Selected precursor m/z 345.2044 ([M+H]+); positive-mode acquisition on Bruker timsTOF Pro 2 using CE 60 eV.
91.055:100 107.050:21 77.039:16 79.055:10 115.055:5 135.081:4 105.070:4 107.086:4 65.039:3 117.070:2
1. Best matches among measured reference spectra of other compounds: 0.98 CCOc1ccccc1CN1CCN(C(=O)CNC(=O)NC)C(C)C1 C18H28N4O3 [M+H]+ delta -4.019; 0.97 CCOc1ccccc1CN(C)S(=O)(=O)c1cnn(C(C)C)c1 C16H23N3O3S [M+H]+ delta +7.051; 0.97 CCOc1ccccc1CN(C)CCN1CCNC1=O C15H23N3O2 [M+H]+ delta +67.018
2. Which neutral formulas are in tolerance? C17H24N6O2 (+3.0 ppm), C22H26F2O (+5.7 ppm), C16H31F3O2S (-7.4 ppm), C25H25F (+9.0 ppm); 37 CHNOPSFCl formulas within 10 ppm
3. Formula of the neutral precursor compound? C17H24N6O2
4. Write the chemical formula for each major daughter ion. 115.055 C9H7+, 107.050 C7H7O+, 91.055 C7H7+, 79.055 C6H7+, 77.039 C6H5+
5. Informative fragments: 91.055 = benzyl/tropylium; 77.039 = phenyl
6. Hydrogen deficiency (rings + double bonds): 9
7. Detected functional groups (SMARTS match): amide; tertiary amine; benzene ring; piperazine
8. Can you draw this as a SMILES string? N1(C(=O)Cn2cnnn2)CCN(Cc2ccccc2OCC)CC1C
9. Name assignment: 1-{4-[(2-ethoxyphenyl)methyl]-2-methylpiperazin-1-yl}-2-(1H-1,2,3,4-tetrazol-1-yl)ethan-1-one
